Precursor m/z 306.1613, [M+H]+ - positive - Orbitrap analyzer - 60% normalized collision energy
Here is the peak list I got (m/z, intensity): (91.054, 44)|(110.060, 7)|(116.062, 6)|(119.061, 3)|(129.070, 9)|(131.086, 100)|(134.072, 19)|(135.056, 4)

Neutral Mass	305.1528
Precursor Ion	C19H20N3O+
Fragments	134.072 C7H8N3+; 131.086 C10H11+; 129.070 C10H9+; 116.062 C9H8+; 91.054 C7H7+
Diagnostic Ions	91.054 = benzyl/tropylium
Formula	C19H19N3O
Rdbe	12
Groups	benzene ring, pyridine
Smiles	Cc1cccnc1-c1noc(CC2CCCc3ccccc32)n1
